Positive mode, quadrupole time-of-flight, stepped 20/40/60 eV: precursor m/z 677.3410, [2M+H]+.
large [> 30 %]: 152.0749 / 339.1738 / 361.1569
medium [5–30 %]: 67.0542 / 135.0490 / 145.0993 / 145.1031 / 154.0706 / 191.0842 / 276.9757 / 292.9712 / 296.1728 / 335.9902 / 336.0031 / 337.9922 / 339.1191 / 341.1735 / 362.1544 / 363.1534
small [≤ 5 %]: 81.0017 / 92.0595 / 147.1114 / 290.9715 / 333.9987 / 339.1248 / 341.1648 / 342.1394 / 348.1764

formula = C17H26N2O3S
name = 1-[cyclobutyl(phenyl)methyl]-3-(4-methanesulfonylbutan-2-yl)urea
smiles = CC(CCS(C)(=O)=O)NC(=O)NC(c1ccccc1)C1CCC1
